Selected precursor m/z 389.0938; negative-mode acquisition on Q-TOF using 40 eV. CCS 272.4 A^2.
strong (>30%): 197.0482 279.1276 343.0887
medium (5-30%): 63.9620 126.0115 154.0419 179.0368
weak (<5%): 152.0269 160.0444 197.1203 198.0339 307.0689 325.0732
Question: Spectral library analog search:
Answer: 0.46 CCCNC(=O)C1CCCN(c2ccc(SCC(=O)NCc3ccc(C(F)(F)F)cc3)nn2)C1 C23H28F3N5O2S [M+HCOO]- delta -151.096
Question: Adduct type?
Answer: [M+HCOO]-
Question: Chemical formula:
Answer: C15H21ClN2O3S
Question: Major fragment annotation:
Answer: 343.0887 C15H20ClN2O3S-; 279.1276 C15H20ClN2O-; 197.0482 C9H10ClN2O-; 179.0368 C9H8ClN2-; 154.0419 C8H9ClN-
Question: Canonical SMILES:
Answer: C1(CNC(=O)c2cc(Cl)ccc2NCC)CCS(=O)(=O)CC1
Question: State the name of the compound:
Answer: 5-chloro-N-[(1,1-dioxo-1lambda6-thian-4-yl)methyl]-2-(ethylamino)benzamide
